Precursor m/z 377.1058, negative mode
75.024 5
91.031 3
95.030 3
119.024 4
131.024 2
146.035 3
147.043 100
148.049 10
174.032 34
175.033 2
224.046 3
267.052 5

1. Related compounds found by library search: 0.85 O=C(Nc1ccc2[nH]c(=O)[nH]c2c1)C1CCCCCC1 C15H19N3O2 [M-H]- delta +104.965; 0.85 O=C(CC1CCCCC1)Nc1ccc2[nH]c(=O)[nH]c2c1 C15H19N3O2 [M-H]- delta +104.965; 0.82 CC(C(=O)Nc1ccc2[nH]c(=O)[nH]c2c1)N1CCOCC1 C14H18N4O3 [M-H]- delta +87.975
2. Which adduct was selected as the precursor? [M-H]-
3. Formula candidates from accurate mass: C20H15FN4O3 (+0.7 ppm), C13H25Cl2FN2O5 (+1.6 ppm), C14H17F3N4O5 (-5.4 ppm), C18H14F4N4O (+7.1 ppm); 141 CHNOPSFCl formulas within 10 ppm
4. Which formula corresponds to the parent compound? C20H15FN4O3
5. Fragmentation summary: 267.052 C13H7N4O3-; 119.024 C6H3N2O-; 75.024 C6H3-
6. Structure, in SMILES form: O=C(Nc1ccc2[nH]c(=O)[nH]c2c1)c1cccnc1OCc1ccccc1F
7. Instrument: Bruker timsTOF Pro 2
8. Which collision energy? 60 eV
9. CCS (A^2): 193.0
